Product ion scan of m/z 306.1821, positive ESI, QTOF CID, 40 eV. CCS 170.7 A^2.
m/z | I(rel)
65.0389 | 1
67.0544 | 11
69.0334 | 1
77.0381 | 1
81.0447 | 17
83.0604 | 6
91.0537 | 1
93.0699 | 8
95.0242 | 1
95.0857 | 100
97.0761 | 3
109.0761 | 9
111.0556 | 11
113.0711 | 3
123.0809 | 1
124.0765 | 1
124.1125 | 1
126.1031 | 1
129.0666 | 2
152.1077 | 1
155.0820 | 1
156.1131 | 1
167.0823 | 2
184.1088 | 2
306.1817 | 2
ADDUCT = [M+H]+
FORMULA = C16H23N3O3
SMILES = N1(C(=O)C2CC=CCC2C)CC(OCc2nc(CC)no2)C1
